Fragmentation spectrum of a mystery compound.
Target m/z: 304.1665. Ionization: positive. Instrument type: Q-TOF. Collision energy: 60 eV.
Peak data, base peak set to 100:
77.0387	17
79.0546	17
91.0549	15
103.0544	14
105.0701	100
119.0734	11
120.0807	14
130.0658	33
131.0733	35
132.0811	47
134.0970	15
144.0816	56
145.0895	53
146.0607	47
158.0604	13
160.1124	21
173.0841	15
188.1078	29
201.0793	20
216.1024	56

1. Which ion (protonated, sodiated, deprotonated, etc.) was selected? [M+H]+
2. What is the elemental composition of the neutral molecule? C16H21N3O3
3. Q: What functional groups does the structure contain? amide, lactam, benzene ring
4. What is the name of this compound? 2-{[1-(3,4-dimethylphenyl)-2-oxopyrrolidin-3-yl]formamido}-N-methylacetamide
5. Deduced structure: CNC(=O)CNC(=O)C1CCN(c2ccc(C)c(C)c2)C1=O
